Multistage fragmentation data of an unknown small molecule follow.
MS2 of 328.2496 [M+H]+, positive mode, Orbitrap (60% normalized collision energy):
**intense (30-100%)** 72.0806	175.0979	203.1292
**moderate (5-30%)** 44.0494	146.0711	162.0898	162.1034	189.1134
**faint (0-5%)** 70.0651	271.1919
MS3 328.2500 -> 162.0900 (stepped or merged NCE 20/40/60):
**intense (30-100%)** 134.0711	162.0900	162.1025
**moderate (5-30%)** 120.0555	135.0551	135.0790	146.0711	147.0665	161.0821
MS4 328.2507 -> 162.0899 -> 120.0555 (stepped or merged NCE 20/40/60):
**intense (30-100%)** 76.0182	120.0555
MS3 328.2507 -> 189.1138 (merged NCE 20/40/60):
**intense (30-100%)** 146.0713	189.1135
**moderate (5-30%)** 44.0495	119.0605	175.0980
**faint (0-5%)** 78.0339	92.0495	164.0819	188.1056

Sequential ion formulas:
C19H30N5+ -(C11H20N)-> C8H10N4+ -(C2H4N)-> C6H6N3+
C19H30N5+ -(C9H17N)-> C10H13N4+
Formula	C19H29N5
Name	1-{7-cyclopentyl-5,6-dimethyl-7H-pyrrolo[2,3-d]pyrimidin-4-yl}-4-methyl-1,4-diazepane
Smiles	Cc1c(C)n(C2CCCC2)c2ncnc(N3CCCN(C)CC3)c12
